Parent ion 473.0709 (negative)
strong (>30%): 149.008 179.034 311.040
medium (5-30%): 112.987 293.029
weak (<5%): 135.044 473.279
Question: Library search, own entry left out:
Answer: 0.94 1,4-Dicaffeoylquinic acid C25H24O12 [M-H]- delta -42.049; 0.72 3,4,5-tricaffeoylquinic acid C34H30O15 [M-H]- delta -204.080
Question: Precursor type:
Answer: [M-H]-
Question: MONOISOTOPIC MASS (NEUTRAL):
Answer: 474.0798
Question: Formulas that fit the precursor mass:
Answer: C11H26Cl2FN6O5PS (-0.5 ppm), C27H17ClF2N2S (+2.7 ppm), C16H22ClF6O5P (-3.3 ppm), C22H18O12 (-3.5 ppm), C25H21Cl2FO4 (-4.0 ppm); 235 CHNOPSFCl formulas within 5 ppm
Question: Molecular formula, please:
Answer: C22H18O12
Question: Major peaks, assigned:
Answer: 311.040 C13H11O9-, 179.034 C9H7O4-, 149.008 C4H5O6-
Question: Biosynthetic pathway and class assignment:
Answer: Shikimates and Phenylpropanoids / Phenylpropanoids (C6-C3)
Question: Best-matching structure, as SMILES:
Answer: O=C(C=Cc1ccc(O)c(O)c1)OC(C(=O)O)C(OC(=O)C=Cc1ccc(O)c(O)c1)C(=O)O
Question: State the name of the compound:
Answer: Chicoric acid
Question: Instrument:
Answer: Orbitrap ID-X
Question: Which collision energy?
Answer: NCE 20
